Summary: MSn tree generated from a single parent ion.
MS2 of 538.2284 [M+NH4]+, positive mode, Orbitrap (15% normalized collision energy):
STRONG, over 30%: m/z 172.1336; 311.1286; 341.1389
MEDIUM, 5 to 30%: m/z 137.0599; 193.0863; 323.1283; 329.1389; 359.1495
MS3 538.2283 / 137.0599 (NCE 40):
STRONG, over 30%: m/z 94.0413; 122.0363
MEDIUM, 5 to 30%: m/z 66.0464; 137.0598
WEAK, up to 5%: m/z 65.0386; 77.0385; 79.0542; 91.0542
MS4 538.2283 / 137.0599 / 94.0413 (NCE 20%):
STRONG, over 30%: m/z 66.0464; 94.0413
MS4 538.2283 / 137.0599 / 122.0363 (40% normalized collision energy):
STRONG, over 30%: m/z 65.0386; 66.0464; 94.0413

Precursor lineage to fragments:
C26H36NO11+, minus C18H27NO9 gives C8H9O2+, minus C2H3O gives C6H6O+
C26H36NO11+, minus C18H27NO9 gives C8H9O2+, minus CH3 gives C7H6O2+
{"formula": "C26H32O11", "np_class": "Shikimates and Phenylpropanoids / Lignans", "smiles": "COc1cc(C2Oc3c(OC)cc(C=CCO)cc3C2CO)ccc1OC1OC(CO)C(O)C(O)C1O", "name": "Dehydrodiconiferyl alcohol 4-O-beta-D-glucopyranoside"}
